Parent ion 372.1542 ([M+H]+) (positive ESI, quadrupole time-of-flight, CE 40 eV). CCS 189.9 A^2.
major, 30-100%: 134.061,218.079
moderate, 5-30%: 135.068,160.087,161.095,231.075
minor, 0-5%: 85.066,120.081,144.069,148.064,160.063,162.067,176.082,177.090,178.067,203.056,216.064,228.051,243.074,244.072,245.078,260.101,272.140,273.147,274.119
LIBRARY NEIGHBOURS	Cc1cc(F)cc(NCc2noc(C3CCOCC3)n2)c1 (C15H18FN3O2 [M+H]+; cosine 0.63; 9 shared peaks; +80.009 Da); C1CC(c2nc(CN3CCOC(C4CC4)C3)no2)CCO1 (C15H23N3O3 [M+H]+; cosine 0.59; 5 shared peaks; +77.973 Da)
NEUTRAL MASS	371.1457
FORMULA	C17H20F3N3O3
FRAGMENTS	218.079 C10H11F3NO+; 216.064 C10H9F3NO+; 203.056 C9H8F3NO+; 160.087 C9H10N3+; 135.068 C8H9NO+
GROUPS	aniline nitrogen, benzene ring, trifluoromethyl
SMILES	Cc1ccc(NCc2noc(C3CCOCC3)n2)c(OCC(F)(F)F)c1
NAME	4-methyl-N-{[5-(oxan-4-yl)-1,2,4-oxadiazol-3-yl]methyl}-2-(2,2,2-trifluoroethoxy)aniline
